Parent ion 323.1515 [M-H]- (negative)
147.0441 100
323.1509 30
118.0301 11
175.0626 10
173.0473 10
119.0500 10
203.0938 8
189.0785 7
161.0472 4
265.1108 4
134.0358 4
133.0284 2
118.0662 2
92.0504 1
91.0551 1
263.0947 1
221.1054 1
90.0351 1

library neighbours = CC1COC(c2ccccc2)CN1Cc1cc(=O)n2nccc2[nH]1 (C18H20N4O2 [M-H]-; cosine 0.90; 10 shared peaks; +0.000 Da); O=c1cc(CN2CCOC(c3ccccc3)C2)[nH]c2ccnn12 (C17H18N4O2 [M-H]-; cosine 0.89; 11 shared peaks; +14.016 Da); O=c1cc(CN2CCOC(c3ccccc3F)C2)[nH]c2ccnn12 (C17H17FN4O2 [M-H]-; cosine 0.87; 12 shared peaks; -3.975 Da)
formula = C18H20N4O2
fragments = 175.0626 C8H7N4O-; 173.0473 C8H5N4O-; 119.0500 C8H7O-
smiles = O=c1cc(CN2CCCOC(c3ccccc3)C2)[nH]c2ccnn12
instrument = Bruker timsTOF Pro 2
collision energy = 40 eV
ccs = 180.4
